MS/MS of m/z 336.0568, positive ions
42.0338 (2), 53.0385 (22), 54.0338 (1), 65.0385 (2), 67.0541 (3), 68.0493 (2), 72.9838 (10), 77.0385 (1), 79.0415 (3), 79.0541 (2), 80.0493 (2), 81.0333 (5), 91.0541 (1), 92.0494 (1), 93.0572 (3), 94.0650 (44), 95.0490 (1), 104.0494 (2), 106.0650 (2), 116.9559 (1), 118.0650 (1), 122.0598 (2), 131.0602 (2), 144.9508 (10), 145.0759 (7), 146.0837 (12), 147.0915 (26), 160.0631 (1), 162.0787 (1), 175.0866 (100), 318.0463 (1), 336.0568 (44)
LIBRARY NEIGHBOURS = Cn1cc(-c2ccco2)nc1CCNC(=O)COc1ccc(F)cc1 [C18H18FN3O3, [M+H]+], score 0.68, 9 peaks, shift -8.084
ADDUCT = [M+H]+
FORMULA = C15H14ClN3O2S
SMILES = Cn1cc(-c2ccco2)nc1CCNC(=O)c1ccc(Cl)s1
INSTRUMENT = Orbitrap ID-X, MSn scans merged into one pseudo-MS2
COLLISION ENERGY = NCE 20/30/40/45/60 merged
